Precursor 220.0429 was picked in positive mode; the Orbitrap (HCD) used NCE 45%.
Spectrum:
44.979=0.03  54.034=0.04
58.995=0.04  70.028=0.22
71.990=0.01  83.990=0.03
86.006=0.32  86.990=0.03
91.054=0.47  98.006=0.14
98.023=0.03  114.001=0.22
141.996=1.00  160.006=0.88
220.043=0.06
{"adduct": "[M+H]+", "neutral_mass": "219.0354", "precursor_ion": "C11H10NO2S+", "neutral_losses": "C6H6 (benzene) to 141.996", "formula": "C11H9NO2S", "rdbe": "8", "groups": "carboxylic acid, benzene ring, thiazole", "smiles": "O=C(O)c1cnc(Cc2ccccc2)s1"}
